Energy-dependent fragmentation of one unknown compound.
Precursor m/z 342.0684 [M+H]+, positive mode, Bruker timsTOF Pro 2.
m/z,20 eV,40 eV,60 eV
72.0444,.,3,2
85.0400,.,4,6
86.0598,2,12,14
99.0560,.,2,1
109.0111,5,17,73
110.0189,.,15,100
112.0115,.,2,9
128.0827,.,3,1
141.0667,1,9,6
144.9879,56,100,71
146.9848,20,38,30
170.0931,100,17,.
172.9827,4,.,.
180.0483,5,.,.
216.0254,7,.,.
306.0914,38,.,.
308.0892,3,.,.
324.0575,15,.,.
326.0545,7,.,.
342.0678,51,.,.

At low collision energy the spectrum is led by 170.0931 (C7H12N3O2+); at high energy, 110.0189 (C6H6S+) takes over.
{"fragments": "324.0575 C14H15ClN3O2S+; 306.0914 C14H16N3O3S+; 170.0931 C7H12N3O2+; 144.9879 C6H6ClS+; 110.0189 C6H6S+; 109.0111 C6H5S+; 86.0598 C4H8NO+", "formula": "C14H16ClN3O3S", "smiles": "c1(C2CN(C(=O)C(C)c3ccc(Cl)s3)CCO2)nnc(C)o1"}
